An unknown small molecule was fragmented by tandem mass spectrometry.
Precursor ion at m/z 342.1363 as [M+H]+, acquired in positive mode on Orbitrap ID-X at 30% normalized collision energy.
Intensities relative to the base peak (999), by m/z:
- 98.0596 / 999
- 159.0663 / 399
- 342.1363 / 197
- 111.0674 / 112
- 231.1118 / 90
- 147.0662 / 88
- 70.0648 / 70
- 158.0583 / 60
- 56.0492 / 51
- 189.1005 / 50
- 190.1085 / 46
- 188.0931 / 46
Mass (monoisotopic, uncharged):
341.1288
What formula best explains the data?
C17H16FN5O2
Can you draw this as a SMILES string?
CN(C(=O)COc1ccc(F)cc1)C1CN(c2nccnc2C#N)C1
